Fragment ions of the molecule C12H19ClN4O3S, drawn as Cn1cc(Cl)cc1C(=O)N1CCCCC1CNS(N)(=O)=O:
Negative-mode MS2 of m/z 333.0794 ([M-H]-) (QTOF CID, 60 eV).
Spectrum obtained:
(61.971, 81) NOS-
(63.964, 121) O2S-
(77.967, 999) NO2S-
(78.974, 968) HNO2S-
(94.993, 961) H3N2O2S-
(99.997, 39)
(114.011, 576) C5H5ClN-
